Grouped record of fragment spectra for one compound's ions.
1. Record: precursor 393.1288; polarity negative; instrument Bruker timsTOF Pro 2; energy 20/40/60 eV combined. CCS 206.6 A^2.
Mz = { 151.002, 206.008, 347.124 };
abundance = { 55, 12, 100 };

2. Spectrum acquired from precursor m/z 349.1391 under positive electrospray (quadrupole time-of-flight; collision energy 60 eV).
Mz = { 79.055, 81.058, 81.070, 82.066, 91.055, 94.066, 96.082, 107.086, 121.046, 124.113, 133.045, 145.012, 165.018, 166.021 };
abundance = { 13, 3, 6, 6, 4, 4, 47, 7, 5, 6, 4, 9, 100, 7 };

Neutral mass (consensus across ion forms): 348.1306 from 393.1288 as [M+HCOO]-; 348.1318 from 349.1391 as [M+H]+
{"formula": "C18H21FN2O2S", "fragments": "from the [M+HCOO]- precursor, 347.124 C18H20FN2O2S-; 206.008 C10H5FNOS-; 151.002 C8H4FS-", "smiles": "CC1C(O)CC2CCC1N2C(=O)NCc1cc2cc(F)ccc2s1"}
